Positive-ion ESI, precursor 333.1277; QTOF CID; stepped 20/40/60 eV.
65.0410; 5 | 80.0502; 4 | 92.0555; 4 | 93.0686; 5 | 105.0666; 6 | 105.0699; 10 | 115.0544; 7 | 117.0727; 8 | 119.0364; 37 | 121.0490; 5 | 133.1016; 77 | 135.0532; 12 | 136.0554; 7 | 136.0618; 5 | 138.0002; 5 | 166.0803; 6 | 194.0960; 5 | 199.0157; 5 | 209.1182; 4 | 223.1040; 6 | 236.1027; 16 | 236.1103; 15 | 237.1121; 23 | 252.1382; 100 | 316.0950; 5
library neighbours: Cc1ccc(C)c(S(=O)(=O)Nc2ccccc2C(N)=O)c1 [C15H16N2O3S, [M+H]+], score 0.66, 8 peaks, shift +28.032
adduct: [M+H]+
neutral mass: 332.1195
formula: C17H20N2O3S
fragments: 135.0532 C7H7N2O+; 133.1016 C10H13+; 119.0364 C7H5NO+
smiles: Cc1cc(C)c(C)c(S(=O)(=O)Nc2ccccc2C(N)=O)c1C
name: 2-(2,3,5,6-tetramethylbenzenesulfonamido)benzamide
